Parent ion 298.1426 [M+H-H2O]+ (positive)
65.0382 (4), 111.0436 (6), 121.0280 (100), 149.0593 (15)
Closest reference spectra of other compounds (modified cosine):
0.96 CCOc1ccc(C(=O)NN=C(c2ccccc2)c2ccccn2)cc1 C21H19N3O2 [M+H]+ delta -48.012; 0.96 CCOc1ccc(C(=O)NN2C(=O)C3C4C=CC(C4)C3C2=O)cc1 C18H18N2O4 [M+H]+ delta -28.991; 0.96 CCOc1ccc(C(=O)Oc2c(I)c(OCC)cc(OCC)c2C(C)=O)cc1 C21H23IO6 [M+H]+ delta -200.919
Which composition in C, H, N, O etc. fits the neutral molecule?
C18H21NO4
Assign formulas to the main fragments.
149.0593 C9H9O2+; 121.0280 C7H5O2+; 111.0436 C6H7O2+
Annotated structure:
CCOc1ccc(C(=O)NCC(O)(c2ccco2)C2CC2)cc1
Instrument:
Orbitrap ID-X
Energy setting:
60% (normalized)
